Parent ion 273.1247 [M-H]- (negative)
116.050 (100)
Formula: C15H18N2O3
Rdbe: 8
Smiles: CCCCC(NC(=O)c1cc2ccccc2[nH]1)C(=O)O
Instrument: Orbitrap ID-X
Collision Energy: NCE 60
